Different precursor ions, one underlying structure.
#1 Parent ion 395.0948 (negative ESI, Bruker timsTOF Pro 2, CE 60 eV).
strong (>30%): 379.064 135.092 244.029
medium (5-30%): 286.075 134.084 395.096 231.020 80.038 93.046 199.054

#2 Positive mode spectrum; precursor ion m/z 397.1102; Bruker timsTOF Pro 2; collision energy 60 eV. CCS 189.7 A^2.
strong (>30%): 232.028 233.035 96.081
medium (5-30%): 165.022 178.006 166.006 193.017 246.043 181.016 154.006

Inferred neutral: 396.1021 from 395.0948 as [M-H]-, 396.1029 from 397.1102 as [M+H]+
Proposed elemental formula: C17H21ClN4O3S. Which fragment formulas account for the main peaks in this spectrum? from the [M+H]+ precursor, 181.016 C8H6ClN2O+; 178.006 C9H5ClNO+; 166.006 C8H5ClNO+; 165.022 C8H6ClN2+; 154.006 C7H5ClNO+. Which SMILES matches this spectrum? CC1CCCc2nc(S(=O)(=O)Nc3cc(Cl)ccc3C(=O)N(C)C)cn21.
